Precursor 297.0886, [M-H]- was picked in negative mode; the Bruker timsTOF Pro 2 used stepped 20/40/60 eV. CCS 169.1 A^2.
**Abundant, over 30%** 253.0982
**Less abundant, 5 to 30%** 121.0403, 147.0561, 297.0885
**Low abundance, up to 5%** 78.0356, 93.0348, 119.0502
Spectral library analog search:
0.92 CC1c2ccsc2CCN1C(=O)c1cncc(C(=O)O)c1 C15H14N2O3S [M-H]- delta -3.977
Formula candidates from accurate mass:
C16H20ClFS (+0.2 ppm), C16H14N2O4 (+1.7 ppm), C14H19O5P (-3.8 ppm), C16H17ClF2O (+7.6 ppm), C15H17F2O2P (+8.2 ppm); 45 CHNOPSFCl formulas within 10 ppm
Give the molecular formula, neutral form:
C16H14N2O4
Formula, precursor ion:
C16H13N2O4-
Annotate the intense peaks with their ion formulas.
253.0982 C15H13N2O2-; 147.0561 C8H7N2O-; 121.0403 C6H5N2O-; 119.0502 C8H7O-; 78.0356 C5H4N-
Compound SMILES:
N(C(=O)c1ccc(C(=O)O)nc1)C1COc2ccccc2C1
